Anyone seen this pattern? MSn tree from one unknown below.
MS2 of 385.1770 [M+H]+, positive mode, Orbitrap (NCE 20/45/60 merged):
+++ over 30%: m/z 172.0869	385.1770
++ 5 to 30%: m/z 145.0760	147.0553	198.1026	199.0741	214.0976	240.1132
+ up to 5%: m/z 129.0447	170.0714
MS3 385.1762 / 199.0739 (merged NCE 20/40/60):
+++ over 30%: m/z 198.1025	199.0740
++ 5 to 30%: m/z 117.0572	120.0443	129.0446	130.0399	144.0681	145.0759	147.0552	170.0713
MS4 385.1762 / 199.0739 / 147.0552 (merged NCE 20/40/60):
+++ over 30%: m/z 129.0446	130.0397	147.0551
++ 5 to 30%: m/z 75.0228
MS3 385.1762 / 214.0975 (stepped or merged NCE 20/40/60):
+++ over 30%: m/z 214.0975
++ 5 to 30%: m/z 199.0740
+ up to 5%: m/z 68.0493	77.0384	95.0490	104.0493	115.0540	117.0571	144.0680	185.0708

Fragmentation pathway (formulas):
C22H21N6O+, minus C11H12N3 gives C11H9N3O+, minus C3H2N gives C8H7N2O+
C22H21N6O+, minus C10H9N3 gives C12H12N3O+
1. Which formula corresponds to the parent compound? C22H20N6O
2. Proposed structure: O=c1cc(N2CCN(c3cnc4ccccc4n3)CC2)c(-c2ccccc2)n[nH]1
